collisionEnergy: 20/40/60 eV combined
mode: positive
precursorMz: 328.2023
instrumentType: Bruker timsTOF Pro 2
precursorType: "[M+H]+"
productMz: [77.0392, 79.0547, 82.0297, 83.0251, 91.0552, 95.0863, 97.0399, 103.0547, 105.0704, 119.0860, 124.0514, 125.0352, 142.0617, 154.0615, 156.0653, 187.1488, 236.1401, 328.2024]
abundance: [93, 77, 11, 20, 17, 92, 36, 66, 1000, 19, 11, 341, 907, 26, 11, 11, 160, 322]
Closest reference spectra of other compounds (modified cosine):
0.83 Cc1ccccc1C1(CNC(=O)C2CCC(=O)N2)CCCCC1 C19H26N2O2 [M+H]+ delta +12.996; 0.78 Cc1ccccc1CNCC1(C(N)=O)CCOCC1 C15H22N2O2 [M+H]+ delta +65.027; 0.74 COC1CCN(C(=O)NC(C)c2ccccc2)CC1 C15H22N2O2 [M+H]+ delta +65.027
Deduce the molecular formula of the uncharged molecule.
C19H25N3O2
Fragment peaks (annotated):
236.1401 C12H18N3O2+, 142.0617 C5H8N3O2+, 125.0352 C5H5N2O2+, 105.0704 C8H9+, 77.0392 C6H5+
Please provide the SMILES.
Cc1nnc(CC(=O)NCC2(c3ccccc3C)CCCCC2)o1
